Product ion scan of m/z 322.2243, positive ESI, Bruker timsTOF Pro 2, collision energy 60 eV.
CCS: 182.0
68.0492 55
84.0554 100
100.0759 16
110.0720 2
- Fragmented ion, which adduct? [M+H]+
- What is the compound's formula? C16H27N5O2
- Give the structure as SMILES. COC1CC(c2nncn2C)N(C(=O)NC(C)C2CCCC2)C1
